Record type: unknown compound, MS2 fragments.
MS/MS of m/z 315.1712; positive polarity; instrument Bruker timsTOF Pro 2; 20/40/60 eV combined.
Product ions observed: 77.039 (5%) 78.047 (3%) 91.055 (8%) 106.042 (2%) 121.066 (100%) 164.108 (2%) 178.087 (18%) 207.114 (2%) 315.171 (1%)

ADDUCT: [M+H]+
NEUTRAL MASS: 314.1630
PRECURSOR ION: C18H23N2O3+
FRAGMENTS: 178.087 C10H12NO2+; 121.066 C8H9O+; 91.055 C7H7+
DIAGNOSTIC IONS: 121.066 = methoxybenzyl; 91.055 = benzyl/tropylium; 77.039 = phenyl
FORMULA: C18H22N2O3
RDBE: 9
GROUPS: methoxy; urea; benzene ring
SMILES: O=C(NCc1ccc(OC)cc1)N(C)Cc1cccc(OC)c1
